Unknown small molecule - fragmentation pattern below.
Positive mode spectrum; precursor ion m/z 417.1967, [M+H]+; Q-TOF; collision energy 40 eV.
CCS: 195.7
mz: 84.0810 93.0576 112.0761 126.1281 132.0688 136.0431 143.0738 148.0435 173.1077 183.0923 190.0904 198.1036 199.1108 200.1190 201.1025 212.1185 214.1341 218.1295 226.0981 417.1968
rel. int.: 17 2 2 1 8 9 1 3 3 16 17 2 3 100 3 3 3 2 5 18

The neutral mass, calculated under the [M+H]+ assumption, is 417.1967 - 1.0073 = 416.1894 Da.
Accurate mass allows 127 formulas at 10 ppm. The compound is C21H28N4O3S (+2.9 ppm, 10 rings plus double bonds).
Main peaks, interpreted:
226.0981 C13H12N3O+, loss of C8H17NO2S
214.1341 C13H16N3+, loss of C8H13NO3S
212.1185 C13H14N3+, loss of C8H15NO3S
200.1190 C12H14N3+, loss of C9H15NO3S
190.0904 C8H16NO2S+, loss of C13H13N3O
183.0923 C12H11N2+, loss of C9H18N2O3S
148.0435 C5H10NO2S+, loss of C16H19N3O
136.0431 C4H10NO2S+, loss of C17H19N3O
84.0810 C5H10N+, loss of C16H19N3O3S; tetrahydropyridinium (piperidine type)
Annotated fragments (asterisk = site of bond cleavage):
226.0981 *C(=O)Nc1c2c(nn1-c1ccccc1)CCC2
200.1190 *Nc1c2c(nn1-c1ccccc1)CCC2
190.0904 *C1CCCN(S(=O)(=O)CCC)C1
183.0923 *c1c2c(nn1-c1ccccc1)CCC2
The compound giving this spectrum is N-{2-phenyl-2H,4H,5H,6H-cyclopenta[c]pyrazol-3-yl}-1-(propane-1-sulfonyl)piperidine-3-carboxamide, C21H28N4O3S, SMILES CCCS(=O)(=O)N1CCCC(C(=O)Nc2c3c(nn2-c2ccccc2)CCC3)C1.
Other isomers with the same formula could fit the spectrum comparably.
